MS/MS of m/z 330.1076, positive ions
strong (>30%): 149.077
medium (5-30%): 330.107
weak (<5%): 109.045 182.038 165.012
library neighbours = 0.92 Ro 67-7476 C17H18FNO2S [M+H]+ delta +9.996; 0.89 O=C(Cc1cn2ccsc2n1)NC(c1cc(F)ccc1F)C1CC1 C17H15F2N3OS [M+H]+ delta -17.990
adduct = [M+H]+
neutral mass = 329.0998
formula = C17H16FN3OS
fragments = 149.077 C10H10F+
diagnostic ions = 109.045 = fluorobenzyl
smiles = O=C(Cc1cn2ccsc2n1)NC(c1ccc(F)cc1)C1CC1
instrument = Bruker timsTOF Pro 2
collision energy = 20 eV
ccs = 182.7
